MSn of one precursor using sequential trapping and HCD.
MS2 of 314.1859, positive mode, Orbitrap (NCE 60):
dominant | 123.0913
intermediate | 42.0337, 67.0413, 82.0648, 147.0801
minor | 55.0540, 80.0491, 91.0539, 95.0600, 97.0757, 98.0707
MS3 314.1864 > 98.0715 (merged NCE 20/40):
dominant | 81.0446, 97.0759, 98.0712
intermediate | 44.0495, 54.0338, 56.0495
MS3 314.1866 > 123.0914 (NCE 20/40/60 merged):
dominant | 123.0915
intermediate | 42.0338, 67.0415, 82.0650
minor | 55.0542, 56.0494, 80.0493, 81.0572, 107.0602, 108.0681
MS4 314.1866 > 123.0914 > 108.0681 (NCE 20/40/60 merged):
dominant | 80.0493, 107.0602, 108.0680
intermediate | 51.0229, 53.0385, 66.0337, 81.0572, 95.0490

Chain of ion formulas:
C18H24N3O2+ -(C11H13NO2)-> C7H11N2+ -(CH3)-> C6H8N2+
1. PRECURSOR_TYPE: [M+H]+
2. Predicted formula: C18H23N3O2
3. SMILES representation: COc1ccc2c(c1)C(C(=O)NC(C)c1cn(C)nc1C)CC2
